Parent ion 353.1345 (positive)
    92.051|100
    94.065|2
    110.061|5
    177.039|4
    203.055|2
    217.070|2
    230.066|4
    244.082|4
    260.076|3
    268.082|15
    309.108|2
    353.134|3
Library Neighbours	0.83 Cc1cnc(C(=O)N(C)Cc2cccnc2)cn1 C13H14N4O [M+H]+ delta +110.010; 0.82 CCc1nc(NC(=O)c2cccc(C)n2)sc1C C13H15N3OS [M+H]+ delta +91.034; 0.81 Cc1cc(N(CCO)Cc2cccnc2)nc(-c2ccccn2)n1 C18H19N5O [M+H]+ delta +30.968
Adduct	[M+H]+
Formula	C15H15F3N6O
Smiles	c1ncccc1CN(CCO)c1cc(C)nc2nc(C(F)(F)F)nn12
Instrument	Bruker timsTOF Pro 2
Collision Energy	40 eV
Ccs	178.8
